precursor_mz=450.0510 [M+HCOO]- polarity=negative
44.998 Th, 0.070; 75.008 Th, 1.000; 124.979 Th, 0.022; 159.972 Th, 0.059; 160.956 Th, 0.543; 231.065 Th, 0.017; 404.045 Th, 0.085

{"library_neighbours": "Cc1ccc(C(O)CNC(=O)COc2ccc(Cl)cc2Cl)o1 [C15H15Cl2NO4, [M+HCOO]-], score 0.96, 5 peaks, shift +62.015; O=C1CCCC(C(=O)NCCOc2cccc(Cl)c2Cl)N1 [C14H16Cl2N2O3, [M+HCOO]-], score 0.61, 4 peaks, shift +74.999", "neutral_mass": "405.0535", "candidate_formulas": "C20H17Cl2NO4 (-1.6 ppm), C20H12FN5S2 (+2.4 ppm), C11H10ClF6N7O (-2.9 ppm); 111 CHNOPSFCl formulas within 5 ppm", "formula": "C20H17Cl2NO4", "fragments": "404.045 C20H16Cl2NO4-; 160.956 C6H3Cl2O-", "smiles": "O=C(COc1ccc(Cl)cc1Cl)NCC(O)c1ccc(-c2ccco2)cc1", "instrument": "Orbitrap ID-X", "collision_energy": "merged NCE 15/20/60"}
